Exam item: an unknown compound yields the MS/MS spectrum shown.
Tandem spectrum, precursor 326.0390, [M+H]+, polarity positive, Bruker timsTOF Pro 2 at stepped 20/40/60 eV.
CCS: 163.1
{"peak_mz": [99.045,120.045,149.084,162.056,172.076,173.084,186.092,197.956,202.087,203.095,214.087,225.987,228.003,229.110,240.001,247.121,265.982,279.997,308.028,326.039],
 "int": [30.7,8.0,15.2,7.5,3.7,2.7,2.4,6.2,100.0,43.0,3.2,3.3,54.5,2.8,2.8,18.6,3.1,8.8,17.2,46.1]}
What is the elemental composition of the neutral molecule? C14H16BrNO3
So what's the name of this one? 6-bromo-2-methyl-4-(oxolane-3-carbonyl)-3,4-dihydro-2H-1,4-benzoxazine
Resolved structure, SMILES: CC1CN(C(=O)C2CCOC2)c2cc(Br)ccc2O1
